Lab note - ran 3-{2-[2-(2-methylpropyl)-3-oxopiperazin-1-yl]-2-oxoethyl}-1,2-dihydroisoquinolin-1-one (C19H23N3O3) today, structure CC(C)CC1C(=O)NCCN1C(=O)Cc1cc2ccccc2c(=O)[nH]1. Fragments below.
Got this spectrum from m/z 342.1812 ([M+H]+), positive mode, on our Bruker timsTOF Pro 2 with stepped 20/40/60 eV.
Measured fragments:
mass: 342.182; abundance: 100 | mass: 158.061; abundance: 98 | mass: 131.050; abundance: 35 | mass: 157.134; abundance: 21 | mass: 103.055; abundance: 15 | mass: 129.139; abundance: 14 | mass: 186.056; abundance: 13 | mass: 314.187; abundance: 11 | mass: 229.098; abundance: 10 | mass: 130.066; abundance: 8 | mass: 86.097; abundance: 4 | mass: 185.071; abundance: 3
Collision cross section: 183.7
